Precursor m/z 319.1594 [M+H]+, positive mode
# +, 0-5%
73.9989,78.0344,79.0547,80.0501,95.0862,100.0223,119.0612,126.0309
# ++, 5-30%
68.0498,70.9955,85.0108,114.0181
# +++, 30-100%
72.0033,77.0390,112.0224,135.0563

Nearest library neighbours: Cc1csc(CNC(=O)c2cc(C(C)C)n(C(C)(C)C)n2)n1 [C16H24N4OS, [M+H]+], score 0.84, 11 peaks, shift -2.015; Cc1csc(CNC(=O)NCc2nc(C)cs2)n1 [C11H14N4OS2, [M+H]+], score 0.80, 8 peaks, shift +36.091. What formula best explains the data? C16H22N4OS. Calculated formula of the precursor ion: C16H23N4OS+. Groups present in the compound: amide; pyrazole; thiazole. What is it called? 1-tert-butyl-3-cyclopropyl-N-[(4-methyl-1,3-thiazol-2-yl)methyl]-1H-pyrazole-5-carboxamide. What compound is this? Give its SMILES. Cc1csc(CNC(=O)c2cc(C3CC3)nn2C(C)(C)C)n1. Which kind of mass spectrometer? Bruker timsTOF Pro 2. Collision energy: 60 eV. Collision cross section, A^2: 183.2.
